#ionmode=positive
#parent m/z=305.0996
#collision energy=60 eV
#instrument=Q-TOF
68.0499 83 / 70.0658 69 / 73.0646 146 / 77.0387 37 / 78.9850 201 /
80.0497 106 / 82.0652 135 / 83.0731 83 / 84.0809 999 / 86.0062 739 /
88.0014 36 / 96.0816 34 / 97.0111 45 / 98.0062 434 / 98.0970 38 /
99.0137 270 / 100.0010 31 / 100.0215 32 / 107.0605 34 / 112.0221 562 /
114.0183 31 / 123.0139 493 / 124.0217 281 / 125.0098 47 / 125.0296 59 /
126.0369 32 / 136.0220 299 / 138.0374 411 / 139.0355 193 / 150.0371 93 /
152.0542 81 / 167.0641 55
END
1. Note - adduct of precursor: [M+H]+
2. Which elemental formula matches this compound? C12H20N2O3S2
3. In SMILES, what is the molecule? COC(C)CS(=O)(=O)N1CCCCC1c1nccs1
